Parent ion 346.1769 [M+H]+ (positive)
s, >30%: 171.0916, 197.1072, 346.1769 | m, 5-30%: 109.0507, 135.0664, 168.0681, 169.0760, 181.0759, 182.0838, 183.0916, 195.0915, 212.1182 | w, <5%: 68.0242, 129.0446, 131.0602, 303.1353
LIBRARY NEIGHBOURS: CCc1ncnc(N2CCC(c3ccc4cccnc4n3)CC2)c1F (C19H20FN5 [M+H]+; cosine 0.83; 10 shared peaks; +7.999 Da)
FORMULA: C19H19N7
FRAGMENTS: 197.1072 C13H13N2+; 181.0759 C12H9N2+; 171.0916 C11H11N2+; 168.0681 C11H8N2+; 135.0664 C6H7N4+
RDBE: 14
NAME: 2-(1-{3-methyl-[1,2,4]triazolo[4,3-a]pyrazin-8-yl}piperidin-4-yl)-1,8-naphthyridine
SMILES: Cc1nnc2c(N3CCC(c4ccc5cccnc5n4)CC3)nccn12
INSTRUMENT: Orbitrap ID-X, MSn scans merged into one pseudo-MS2
COLLISION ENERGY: NCE 20/40/45/60 merged
